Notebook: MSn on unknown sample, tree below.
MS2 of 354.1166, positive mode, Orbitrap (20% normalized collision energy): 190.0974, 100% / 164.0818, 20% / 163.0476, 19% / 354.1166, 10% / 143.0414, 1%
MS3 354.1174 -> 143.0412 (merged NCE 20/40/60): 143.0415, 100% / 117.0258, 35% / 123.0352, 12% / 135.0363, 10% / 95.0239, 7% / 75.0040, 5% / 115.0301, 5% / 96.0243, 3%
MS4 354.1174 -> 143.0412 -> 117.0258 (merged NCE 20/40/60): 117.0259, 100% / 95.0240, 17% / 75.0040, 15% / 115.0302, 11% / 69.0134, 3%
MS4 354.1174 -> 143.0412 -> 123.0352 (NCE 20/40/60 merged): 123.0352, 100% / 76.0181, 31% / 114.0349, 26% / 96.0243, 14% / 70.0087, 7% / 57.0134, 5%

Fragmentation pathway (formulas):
C15H15F3N5O2+ -(C9H10FN3O2)-> C6H5F2N2+ -(C2H2)-> C4H3F2N2+
C15H15F3N5O2+ -(C9H10FN3O2)-> C6H5F2N2+ -(FH)-> C6H4FN2+
1. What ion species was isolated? [M+H]+
2. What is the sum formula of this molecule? C15H14F3N5O2
3. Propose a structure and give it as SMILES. Cc1ccc(-c2noc(C(C)n3ccc(C(F)(F)F)n3)n2)c(=O)n1C
